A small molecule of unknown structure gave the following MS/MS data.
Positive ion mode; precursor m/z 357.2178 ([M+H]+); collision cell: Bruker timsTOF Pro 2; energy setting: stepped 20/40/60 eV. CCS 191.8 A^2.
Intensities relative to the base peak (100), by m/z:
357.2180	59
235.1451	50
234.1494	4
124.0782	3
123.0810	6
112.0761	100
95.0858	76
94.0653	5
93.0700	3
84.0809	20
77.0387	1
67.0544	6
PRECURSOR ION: C21H29N2O3+
FORMULA: C21H28N2O3
RDBE: 9
SMILES: COc1ccccc1NC(=O)C1CCN(C(=O)C2CC3CCC2C3)CC1
